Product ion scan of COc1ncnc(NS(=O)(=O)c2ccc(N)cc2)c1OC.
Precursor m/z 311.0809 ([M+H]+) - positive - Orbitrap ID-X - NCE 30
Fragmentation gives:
| peak_mz | abundance |
| :--- | :--- |
| 92.0494 | 30 |
| 108.0443 | 48 |
| 110.0600 | 5 |
| 140.0454 | 21 |
| 154.0610 | 14 |
| 155.0689 | 5 |
| 156.0113 | 100 |
| 156.0766 | 26 |
| 230.0800 | 2 |
| 245.1032 | 8 |
| 311.0806 | 5 |
